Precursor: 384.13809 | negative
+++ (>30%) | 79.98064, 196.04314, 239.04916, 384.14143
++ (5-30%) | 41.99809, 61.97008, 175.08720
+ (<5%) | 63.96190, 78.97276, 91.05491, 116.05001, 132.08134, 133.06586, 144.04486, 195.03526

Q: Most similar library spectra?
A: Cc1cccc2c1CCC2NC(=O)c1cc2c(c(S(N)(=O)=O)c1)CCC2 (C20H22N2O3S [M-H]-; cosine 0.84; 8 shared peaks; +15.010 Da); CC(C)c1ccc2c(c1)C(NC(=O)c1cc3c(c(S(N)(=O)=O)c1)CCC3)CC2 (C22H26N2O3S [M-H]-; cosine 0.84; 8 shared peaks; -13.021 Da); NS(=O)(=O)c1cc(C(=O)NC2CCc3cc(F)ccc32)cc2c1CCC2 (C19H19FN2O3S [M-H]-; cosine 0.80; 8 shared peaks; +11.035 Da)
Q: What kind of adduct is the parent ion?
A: [M-H]-
Q: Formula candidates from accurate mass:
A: C20H23N3O3S (-1.7 ppm), C13H23N9OS2 (-3.5 ppm), C17H25Cl2N5O (+4.5 ppm); 54 CHNOPSFCl formulas within 5 ppm
Q: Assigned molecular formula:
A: C20H23N3O3S
Q: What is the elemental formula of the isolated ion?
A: C20H22N3O3S-
Q: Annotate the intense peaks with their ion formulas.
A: 239.04916 C10H11N2O3S-, 196.04314 C9H10NO2S-, 175.08720 C10H11N2O-, 79.98064 H2NO2S-, 63.96190 O2S-, 61.97008 NOS-, 41.99809 CNO-
Q: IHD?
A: 11
Q: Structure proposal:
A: S(N)(=O)(=O)c1cc(C(=O)NC2CN(C)Cc3ccccc32)cc2c1CCC2
Q: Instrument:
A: Orbitrap ID-X
Q: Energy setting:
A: stepped or merged NCE 20/45/60
